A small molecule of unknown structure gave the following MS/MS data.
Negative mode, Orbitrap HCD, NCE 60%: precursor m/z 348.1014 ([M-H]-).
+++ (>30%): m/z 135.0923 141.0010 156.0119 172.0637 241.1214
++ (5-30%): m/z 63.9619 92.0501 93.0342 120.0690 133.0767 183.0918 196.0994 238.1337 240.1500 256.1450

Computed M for [M-H]-: 348.1014 + 1.0073 = 349.1087
Accurate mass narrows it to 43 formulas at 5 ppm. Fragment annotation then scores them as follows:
C10H20N7O3PS +0.2 ppm, 91%
C11H20ClN7O2S -0.3 ppm, 91%
C11H19F4N3O3S +1.0 ppm, 77%
C16H19N3O4S -2.7 ppm, 100%
C14H18F3N3O2S +4.3 ppm, 91%
Since C16H19N3O4S explains more fragment intensity than any rival, it was chosen (-2.7 ppm, RDBE 9).
Sub-formulas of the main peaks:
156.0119 C6H6NO2S-, loss of C10H12N2O2
141.0010 C6H5O2S-, loss of C10H13N3O2
135.0923 C8H11N2-, loss of C8H7NO4S
92.0501 C6H6N-, loss of C10H12N2O4S
63.9619 O2S-, loss of C16H18N3O2
Assigned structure Cc1[nH]c(C2CCN(S(=O)(=O)c3ccccc3)CC2)nc1C(=O)O; molecular formula C16H19N3O4S.
